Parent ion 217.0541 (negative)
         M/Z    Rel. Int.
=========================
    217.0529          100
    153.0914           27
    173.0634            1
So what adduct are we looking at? [M-H]-. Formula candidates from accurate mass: C9H14O4S (+0.4 ppm), C7H8F2N4O2 (-0.7 ppm), C12H11ClN2 (+1.4 ppm), C8H12FN2O2P (-3.1 ppm), C10H7FN4O (+4.5 ppm); 6 CHNOPSFCl formulas within 5 ppm. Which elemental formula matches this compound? C9H14O4S. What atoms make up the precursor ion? C9H13O4S-. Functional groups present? carboxylic acid, sulfone. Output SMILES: CC1(C(=O)O)CC2CCC(C1)S2(=O)=O. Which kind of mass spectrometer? Orbitrap ID-X. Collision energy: NCE 20.
